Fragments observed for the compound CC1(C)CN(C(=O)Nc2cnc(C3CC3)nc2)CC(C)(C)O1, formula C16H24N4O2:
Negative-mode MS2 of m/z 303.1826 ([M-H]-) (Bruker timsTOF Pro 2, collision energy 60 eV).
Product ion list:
mz = { 106.0538, 107.0617, 133.0643, 134.0723 };
rel_int = { 36, 568, 119, 999 };
CCS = 182.8
